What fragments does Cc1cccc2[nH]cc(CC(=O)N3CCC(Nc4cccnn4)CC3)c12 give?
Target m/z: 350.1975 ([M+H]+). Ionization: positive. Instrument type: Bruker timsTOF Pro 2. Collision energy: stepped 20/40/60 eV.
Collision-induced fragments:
82.0657	3	C5H8N+
84.0812	10	C5H10N+
96.0560	16	C4H6N3+
115.0546	3	C9H7+
143.0731	5	C10H9N+
144.0810	100	C10H10N+
162.1027	4	C9H12N3+
172.0760	17	C11H10NO+
179.1294	43	C9H15N4+
350.1979	66	C20H24N5O+
Collision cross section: 175.6
